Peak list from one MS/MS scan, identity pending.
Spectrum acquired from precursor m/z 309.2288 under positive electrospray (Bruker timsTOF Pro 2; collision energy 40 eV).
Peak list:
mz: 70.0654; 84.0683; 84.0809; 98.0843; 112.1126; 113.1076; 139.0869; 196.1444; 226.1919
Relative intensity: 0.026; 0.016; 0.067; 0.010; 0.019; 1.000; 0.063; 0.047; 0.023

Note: [M+H]+ assumed; M = 309.2288 - 1.0073 = 308.2215 Da.
Of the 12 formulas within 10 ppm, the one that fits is C16H28N4O2 (+1.0 ppm, RDBE 5).
Proposed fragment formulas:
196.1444 C10H18N3O+, loss of C6H11NO
139.0869 C7H11N2O+, loss of C9H18N2O
113.1076 C6H13N2+, loss of C10H16N2O2
84.0809 C5H10N+, loss of C11H19N3O2
Spectrum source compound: C=CCNC(=O)N1CCN(C(C)C(=O)NC2CCCC2)CC1, C16H28N4O2.
